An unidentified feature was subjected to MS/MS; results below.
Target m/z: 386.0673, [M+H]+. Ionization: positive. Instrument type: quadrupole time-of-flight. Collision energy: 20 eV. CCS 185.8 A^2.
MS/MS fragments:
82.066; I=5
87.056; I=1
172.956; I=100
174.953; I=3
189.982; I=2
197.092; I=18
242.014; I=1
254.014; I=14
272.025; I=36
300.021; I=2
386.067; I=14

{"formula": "C16H17Cl2N3O4", "name": "2,4-dichloro-N-{4-[3-(methoxymethyl)-1,2,4-oxadiazol-5-yl]oxan-4-yl}benzamide", "smiles": "COCc1noc(C2(NC(=O)c3ccc(Cl)cc3Cl)CCOCC2)n1"}
